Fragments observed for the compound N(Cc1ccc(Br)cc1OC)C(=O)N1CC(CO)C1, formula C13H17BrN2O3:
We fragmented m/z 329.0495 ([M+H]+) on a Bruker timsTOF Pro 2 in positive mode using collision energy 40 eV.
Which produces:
(198.976,66)[C8H8BrO+] (196.972,6)[C7H6BrN2+] (168.965,100)[C7H6Br+] (120.058,2)[C8H8O+] (114.056,11)[C5H8NO2+]
(92.063,5)[C7H8+] (90.047,13)[C7H6+] (89.039,6)[C7H5+] (84.045,3)[C4H6NO+]
CCS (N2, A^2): 169.3
